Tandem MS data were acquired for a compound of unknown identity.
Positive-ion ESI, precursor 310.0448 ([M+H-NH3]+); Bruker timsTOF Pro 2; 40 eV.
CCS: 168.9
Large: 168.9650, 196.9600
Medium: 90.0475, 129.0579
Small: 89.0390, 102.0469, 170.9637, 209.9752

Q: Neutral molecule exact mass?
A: 326.0630
Q: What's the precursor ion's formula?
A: C14H17BrNO2+
Q: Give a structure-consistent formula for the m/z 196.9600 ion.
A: C8H6BrO+
Q: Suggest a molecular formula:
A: C14H19BrN2O2
Q: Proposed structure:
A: CCCCN(CC(N)=O)C(=O)c1ccc(Br)cc1C
Q: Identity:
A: 2-[1-(4-bromo-2-methylphenyl)-N-butylformamido]acetamide
